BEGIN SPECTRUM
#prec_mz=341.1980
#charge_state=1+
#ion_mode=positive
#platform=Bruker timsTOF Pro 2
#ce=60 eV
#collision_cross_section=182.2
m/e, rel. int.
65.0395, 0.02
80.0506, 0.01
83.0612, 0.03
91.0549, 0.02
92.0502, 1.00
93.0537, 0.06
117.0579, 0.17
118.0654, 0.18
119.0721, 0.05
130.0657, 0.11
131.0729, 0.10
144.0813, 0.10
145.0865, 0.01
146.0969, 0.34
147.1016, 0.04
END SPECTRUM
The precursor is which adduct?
[M+H]+
What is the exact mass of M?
340.1899
What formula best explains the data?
C19H24N4O2
Degrees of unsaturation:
10
Write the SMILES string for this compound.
C(=O)(NC1CC(O)C1n1cc(C)cn1)C1(c2cccnc2)CCCC1
